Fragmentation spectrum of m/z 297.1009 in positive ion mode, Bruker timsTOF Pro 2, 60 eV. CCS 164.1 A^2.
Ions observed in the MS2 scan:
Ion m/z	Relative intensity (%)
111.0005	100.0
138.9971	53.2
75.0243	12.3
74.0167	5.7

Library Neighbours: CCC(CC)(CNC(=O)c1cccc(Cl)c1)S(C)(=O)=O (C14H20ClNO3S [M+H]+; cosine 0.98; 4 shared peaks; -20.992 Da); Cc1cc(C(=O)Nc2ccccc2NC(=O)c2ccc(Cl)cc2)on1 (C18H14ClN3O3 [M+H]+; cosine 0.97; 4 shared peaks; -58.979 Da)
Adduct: [M+H]+
Candidate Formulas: C14H17ClN2O3 (+2.9 ppm), C12H19ClF2N2S (+3.6 ppm), C9H17ClF4N2O2 (+7.3 ppm), C17H13FN2O2 (-8.4 ppm); 42 CHNOPSFCl formulas within 10 ppm
Formula: C14H17ClN2O3
Groups: carboxylic acid; amide; tertiary amine; benzene ring; aryl chloride
Smiles: O=C(O)CN1CCCN(C(=O)c2ccccc2Cl)CC1
